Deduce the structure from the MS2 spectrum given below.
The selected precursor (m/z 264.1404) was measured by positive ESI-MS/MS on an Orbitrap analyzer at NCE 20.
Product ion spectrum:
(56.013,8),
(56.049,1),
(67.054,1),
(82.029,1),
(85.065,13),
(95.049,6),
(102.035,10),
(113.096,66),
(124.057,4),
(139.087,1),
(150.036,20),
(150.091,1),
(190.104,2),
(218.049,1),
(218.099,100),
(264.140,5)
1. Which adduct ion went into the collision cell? [M+H]+
2. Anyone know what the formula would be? C12H19F2NO3
3. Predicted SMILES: CCOC1(C(=O)N2CC(OC(F)F)C2)CCCC1
